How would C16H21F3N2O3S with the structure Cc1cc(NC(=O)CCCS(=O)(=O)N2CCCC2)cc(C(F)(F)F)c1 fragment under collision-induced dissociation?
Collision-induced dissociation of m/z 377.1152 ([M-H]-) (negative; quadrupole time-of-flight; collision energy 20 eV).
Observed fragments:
134.0282 [999] "C4H8NO2S-"
377.1156 [628] "C16H20F3N2O3S-"
306.0432 [90] "C12H11F3NO3S-"
242.0795 [53] "C12H11F3NO-"
64.9712 [48] "HO2S-"
258.0751 [47]
Collision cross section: 181.0
